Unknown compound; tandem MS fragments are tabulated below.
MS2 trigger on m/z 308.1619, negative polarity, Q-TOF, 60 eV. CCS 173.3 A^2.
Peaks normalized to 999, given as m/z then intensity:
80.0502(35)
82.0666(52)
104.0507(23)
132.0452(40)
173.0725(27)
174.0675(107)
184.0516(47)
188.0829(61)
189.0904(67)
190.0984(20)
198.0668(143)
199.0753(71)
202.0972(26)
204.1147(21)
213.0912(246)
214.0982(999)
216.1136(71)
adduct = [M-H]-
fragments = 216.1136 C12H14N3O-; 214.0982 C12H12N3O-; 198.0668 C11H8N3O-; 188.0829 C10H10N3O-; 174.0675 C9H8N3O-
formula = C15H23N3O4
rdbe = 6
smiles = COCC1(C(=O)O)CCCN1C(=O)c1cn(C)nc1C(C)C
